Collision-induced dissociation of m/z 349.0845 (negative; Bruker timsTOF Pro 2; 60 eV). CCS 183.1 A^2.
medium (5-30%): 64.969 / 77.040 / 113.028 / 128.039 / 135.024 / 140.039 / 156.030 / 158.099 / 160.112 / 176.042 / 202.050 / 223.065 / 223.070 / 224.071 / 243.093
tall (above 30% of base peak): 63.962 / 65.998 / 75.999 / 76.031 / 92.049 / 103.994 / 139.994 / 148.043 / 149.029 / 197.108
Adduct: [M-H]-
Neutral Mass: 350.0912
Formula: C14H17F3N2O3S
Groups: amide, sulfonamide, benzene ring, trifluoromethyl
Name: 4-(cyclopentylsulfamoyl)-N-(2,2,2-trifluoroethyl)benzamide
Smiles: O=C(NCC(F)(F)F)c1ccc(S(=O)(=O)NC2CCCC2)cc1
